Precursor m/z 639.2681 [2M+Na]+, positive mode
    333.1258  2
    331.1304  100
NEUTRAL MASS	308.1404
FORMULA	C15H21ClN4O
INSTRUMENT	Bruker timsTOF Pro 2
COLLISION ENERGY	60 eV
CCS	274.6
